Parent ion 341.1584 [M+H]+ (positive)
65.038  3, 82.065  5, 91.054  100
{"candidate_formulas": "C16H19F3N4O (+0.1 ppm), C14H16N10O (+0.8 ppm), C11H17FN10O2 (-2.6 ppm), C21H24O2S (+4.2 ppm); 27 CHNOPSFCl formulas within 5 ppm", "formula": "C16H19F3N4O", "diagnostic_ions": "91.054 = benzyl/tropylium", "smiles": "Cn1c(C(F)(F)F)nn(C2CCN(Cc3ccccc3)CC2)c1=O", "instrument": "Orbitrap ID-X", "collision_energy": "60% (normalized)"}
